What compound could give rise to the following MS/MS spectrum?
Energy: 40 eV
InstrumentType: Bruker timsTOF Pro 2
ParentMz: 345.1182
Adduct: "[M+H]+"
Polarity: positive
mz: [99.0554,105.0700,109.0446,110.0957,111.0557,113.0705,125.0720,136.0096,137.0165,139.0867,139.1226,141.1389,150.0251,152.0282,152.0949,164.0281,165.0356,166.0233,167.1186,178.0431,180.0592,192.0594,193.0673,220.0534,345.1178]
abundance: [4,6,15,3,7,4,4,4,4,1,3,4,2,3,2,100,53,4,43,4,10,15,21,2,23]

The [M+H]+ assignment implies a neutral mass of 345.1182 - 1.0073 = 344.1109 Da.
Formula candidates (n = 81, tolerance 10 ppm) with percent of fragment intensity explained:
C17H17FN4OS +0.6 ppm, 100%
C12H20F3N2O4P -1.0 ppm, 100%
C16H19ClF2N2O2 +1.8 ppm, 100%
C15H19F2N2O3P +2.3 ppm, 100%
C14H18F2N4O2S -2.7 ppm, 100%
Fragment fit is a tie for C17H17FN4OS and C12H20F3N2O4P. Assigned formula C17H17FN4OS (+0.6 ppm, RDBE 11).
Reading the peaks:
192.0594 C9H10N3S+, loss of C8H8FNO
180.0592 C8H10N3S+, loss of C9H8FNO
178.0431 C8H8N3S+, loss of C9H10FNO
164.0281 C7H6N3S+, loss of C10H12FNO
111.0557 C5H7N2O+, loss of C12H11FN2S
109.0446 C7H6F+, loss of C10H12N4OS; fluorobenzyl
99.0554 C4H7N2O+, loss of C13H11FN2S
Pieces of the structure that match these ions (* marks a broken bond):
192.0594 *CN(CC)c1ncnc2ccsc12
180.0592 *N(CC)c1ncnc2ccsc12
178.0431 *N(CC)c1ncnc2ccsc12
111.0557 *CNC(=O)CN(*)CC
Identified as 2-[ethyl({thieno[3,2-d]pyrimidin-4-yl})amino]-N-[(4-fluorophenyl)methyl]acetamide (C17H17FN4OS); SMILES: CCN(CC(=O)NCc1ccc(F)cc1)c1ncnc2ccsc12
